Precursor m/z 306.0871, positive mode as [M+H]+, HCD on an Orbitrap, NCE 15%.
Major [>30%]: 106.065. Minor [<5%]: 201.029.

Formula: C15H13F2N3S
Fragments: 201.029 C8H7F2N2S+; 106.065 C7H8N+
Groups: benzene ring, pyridine, thiazole, aryl fluoride
Name: 4,6-difluoro-N-methyl-N-[2-(pyridin-4-yl)ethyl]-1,3-benzothiazol-2-amine
Smiles: CN(CCc1ccncc1)c1nc2c(F)cc(F)cc2s1
